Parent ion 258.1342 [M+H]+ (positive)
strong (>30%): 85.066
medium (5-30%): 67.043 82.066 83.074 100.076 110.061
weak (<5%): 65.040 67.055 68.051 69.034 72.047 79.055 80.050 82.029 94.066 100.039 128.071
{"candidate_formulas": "C13H23NS2 (-1.0 ppm), C9H20FNO6 (-2.1 ppm), C12H19NO5 (+2.3 ppm), C13H20FNOS (+7.6 ppm); 11 CHNOPSFCl formulas within 10 ppm", "formula": "C12H19NO5", "precursor_ion": "C12H20NO5+", "rdbe": "4", "smiles": "CC1(C(=O)N2CCCC(O)(C(=O)O)C2)CCCO1", "instrument": "Bruker timsTOF Pro 2", "collision_energy": "60 eV", "ccs": "153.9"}
